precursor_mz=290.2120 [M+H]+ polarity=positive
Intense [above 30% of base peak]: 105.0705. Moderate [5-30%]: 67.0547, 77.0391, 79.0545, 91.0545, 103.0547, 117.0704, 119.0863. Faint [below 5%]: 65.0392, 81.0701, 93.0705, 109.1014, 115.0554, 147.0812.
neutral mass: 289.2042
formula: C18H27NO2
smiles: Cc1ccc(CCC(=O)NCC2(C)CCCCC2O)cc1
instrument: Bruker timsTOF Pro 2
collision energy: 60 eV
ccs: 169.3
